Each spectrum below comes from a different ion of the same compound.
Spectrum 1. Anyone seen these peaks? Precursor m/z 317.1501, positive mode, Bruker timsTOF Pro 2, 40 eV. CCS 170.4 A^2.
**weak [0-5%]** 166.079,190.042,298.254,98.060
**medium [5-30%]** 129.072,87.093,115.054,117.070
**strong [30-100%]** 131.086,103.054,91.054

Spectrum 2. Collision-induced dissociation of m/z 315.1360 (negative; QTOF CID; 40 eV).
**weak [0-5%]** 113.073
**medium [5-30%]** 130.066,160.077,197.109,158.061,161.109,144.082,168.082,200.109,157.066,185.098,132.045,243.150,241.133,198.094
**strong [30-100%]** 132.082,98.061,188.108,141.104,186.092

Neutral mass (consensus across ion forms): 316.1428 from 317.1501 as [M+H]+; 316.1433 from 315.1360 as [M-H]-
Q: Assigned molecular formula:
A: C17H20N2O4
Q: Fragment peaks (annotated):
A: from the [M+H]+ precursor, 131.086 C10H11+, 115.054 C9H7+, 103.054 C8H7+, 91.054 C7H7+, 87.093 C4H11N2+
Q: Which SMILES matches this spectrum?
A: O=C(O)C(=O)N1CCN(C(=O)C2(c3ccccc3)CCC2)CC1
Q: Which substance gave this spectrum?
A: 2-oxo-2-[4-(1-phenylcyclobutanecarbonyl)piperazin-1-yl]acetic acid
